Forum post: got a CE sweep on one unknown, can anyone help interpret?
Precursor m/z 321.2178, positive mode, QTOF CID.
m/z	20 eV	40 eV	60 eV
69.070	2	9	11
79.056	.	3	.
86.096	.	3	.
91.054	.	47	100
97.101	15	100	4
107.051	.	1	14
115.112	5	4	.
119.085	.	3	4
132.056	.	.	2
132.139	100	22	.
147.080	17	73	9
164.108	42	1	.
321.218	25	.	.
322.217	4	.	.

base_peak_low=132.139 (C7H18NO+); base_peak_high=91.054 (C7H7+)
Q: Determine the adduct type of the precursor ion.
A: [M+H]+
Q: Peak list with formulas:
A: 164.108 C10H14NO+, 147.080 C10H11O+, 132.139 C7H18NO+, 107.051 C7H7O+, 97.101 C7H13+, 91.054 C7H7+, 69.070 C5H9+
Q: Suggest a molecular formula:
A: C18H28N2O3
Q: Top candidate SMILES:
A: CC(NC(=O)NC(CCO)C(C)(C)C)C1COc2ccccc21
